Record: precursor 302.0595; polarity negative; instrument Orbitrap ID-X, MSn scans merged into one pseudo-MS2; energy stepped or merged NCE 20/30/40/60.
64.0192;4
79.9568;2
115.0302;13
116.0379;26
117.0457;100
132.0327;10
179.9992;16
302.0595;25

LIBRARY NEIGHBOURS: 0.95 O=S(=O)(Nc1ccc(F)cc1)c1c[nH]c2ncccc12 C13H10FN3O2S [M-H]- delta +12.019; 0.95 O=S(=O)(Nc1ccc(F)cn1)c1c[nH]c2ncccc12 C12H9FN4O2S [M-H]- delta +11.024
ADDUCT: [M-H]-
NEUTRAL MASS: 303.0678
FORMULA: C14H13N3O3S
FRAGMENTS: 179.9992 C7H4N2O2S-, 117.0457 C7H5N2-, 116.0379 C7H4N2-, 115.0302 C7H3N2-
NAME: N-(2-methoxyphenyl)-1H-pyrrolo[2,3-b]pyridine-3-sulfonamide
SMILES: COc1ccccc1NS(=O)(=O)c1c[nH]c2ncccc12
